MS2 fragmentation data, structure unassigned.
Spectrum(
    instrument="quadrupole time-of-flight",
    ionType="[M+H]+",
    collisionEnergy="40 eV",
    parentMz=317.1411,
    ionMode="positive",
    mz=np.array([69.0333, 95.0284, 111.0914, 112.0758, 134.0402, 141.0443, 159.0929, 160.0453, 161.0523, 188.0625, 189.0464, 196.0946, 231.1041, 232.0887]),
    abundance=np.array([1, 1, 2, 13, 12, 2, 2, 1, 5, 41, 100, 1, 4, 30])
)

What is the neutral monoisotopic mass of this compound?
316.1336
Elemental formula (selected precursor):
C16H18FN4O2+
Main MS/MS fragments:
232.0887 C12H11FN3O+; 189.0464 C10H6FN2O+; 188.0625 C10H7FN3+
Which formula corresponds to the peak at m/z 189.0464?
C10H6FN2O+
Which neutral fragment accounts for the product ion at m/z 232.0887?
C4H7NO
Which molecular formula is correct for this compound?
C16H17FN4O2
Double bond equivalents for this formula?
10
Which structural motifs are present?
amide, lactam, benzene ring, piperazine, pyrazole, aryl fluoride
Output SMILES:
CC1(C)C(=O)NCCN1C(=O)c1ccn(-c2ccc(F)cc2)n1
